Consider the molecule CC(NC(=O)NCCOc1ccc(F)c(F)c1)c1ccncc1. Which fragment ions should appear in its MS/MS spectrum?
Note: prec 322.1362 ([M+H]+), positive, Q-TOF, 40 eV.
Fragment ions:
dominant [30-100%]: 149.072. intermediate [5-30%]: 134.048, 121.077, 107.073 [C7H9N+], 106.066, 106.053, 80.050, 79.043. minor [0-5%]: 123.092 [C7H11N2+], 108.069, 107.061 [C6H7N2+], 94.066.
CCS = 166.9
